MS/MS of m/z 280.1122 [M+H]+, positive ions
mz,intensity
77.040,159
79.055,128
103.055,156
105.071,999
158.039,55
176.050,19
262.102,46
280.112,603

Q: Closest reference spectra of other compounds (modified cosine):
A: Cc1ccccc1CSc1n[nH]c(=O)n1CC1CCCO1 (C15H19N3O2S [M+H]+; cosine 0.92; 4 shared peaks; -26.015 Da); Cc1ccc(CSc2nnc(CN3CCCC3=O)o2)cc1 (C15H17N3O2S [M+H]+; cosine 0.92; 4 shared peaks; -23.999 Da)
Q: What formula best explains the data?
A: C13H17N3O2S
Q: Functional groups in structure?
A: alcohol; thioether; benzene ring
Q: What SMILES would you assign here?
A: O=c1[nH]nc(SCCCO)n1CCc1ccccc1
Q: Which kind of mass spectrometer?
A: Bruker timsTOF Pro 2
Q: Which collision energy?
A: 20/40/60 eV combined
Q: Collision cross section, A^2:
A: 158.8
